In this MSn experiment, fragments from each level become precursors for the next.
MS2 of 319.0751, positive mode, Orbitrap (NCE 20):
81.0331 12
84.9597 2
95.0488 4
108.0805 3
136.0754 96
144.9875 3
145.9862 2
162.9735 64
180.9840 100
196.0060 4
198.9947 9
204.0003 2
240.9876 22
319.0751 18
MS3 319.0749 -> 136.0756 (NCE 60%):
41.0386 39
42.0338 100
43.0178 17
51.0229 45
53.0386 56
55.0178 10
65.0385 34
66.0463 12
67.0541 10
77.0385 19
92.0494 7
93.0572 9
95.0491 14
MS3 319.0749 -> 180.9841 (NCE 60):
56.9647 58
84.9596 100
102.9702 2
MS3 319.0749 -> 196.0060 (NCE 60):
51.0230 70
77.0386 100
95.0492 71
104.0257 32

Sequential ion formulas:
C15H15N2O4S+ -(C7H5NO3S)-> C8H10NO+
C15H15N2O4S+ -(C7H9NO)-> C8H6NO3S+
- Ionization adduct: [M+H-H2O]+
- What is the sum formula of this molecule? C15H16N2O5S
- Structure, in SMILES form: Cc1cc(C2CCCN2S(=O)(=O)c2ccccc2C(=O)O)on1
